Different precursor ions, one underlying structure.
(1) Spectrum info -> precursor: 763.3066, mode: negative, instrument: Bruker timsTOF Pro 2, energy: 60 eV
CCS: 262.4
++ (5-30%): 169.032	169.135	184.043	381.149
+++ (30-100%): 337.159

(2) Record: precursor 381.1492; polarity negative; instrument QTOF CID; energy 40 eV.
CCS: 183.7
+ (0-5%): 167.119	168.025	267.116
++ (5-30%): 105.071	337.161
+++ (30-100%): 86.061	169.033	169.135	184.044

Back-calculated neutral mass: 382.1569 from 763.3066 as [2M-H]-; 382.1565 from 381.1492 as [M-H]-.
So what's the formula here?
C18H26N2O5S
Product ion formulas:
from the [M-H]- precursor, 337.161 C17H25N2O3S-, 184.044 C8H10NO2S-, 169.135 C9H17N2O-, 169.033 C8H9O2S-, 86.061 C4H8NO-
SMILES:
Cc1ccc(S(=O)(=O)N2CCCC(NC(=O)C(C)C)C2)c(C)c1C(=O)O
Compound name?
2,6-dimethyl-3-{[3-(2-methylpropanamido)piperidin-1-yl]sulfonyl}benzoic acid
